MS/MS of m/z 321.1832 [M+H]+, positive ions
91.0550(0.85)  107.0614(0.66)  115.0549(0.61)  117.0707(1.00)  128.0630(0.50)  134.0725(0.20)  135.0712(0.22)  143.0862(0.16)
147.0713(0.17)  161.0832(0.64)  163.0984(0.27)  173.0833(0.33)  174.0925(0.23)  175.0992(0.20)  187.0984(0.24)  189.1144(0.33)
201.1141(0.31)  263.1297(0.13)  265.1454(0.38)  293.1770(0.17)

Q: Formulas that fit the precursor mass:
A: C18H20N6 (+3.1 ppm), C10H24N8O2S (+5.1 ppm), C13H26FN4O2P (-5.7 ppm), C12H25ClN6O2 (+9.9 ppm); 27 CHNOPSFCl formulas within 10 ppm
Q: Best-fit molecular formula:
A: C18H20N6
Q: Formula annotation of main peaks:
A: 143.0862 C11H11+, 128.0630 C10H8+, 117.0707 C9H9+, 115.0549 C9H7+, 91.0550 C7H7+
Q: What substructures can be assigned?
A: benzene ring; piperidine; pyrimidine
Q: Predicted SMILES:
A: c1ccc(C2CCCN(c3ncnc4c3nnn4C3CC3)C2)cc1
Q: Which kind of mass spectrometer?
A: Bruker timsTOF Pro 2
Q: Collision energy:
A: 40 eV
Q: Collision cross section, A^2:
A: 179.2
